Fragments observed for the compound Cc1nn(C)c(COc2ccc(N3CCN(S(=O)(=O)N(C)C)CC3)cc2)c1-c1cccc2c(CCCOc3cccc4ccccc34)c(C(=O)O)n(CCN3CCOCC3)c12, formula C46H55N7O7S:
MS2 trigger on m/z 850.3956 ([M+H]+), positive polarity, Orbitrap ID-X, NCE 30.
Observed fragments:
ABUNDANT (30-100%): 114.091 100.076. LESS ABUNDANT (5-30%): 521.292 112.076. LOW ABUNDANCE (0-5%): 336.172 335.164 183.081 70.065.
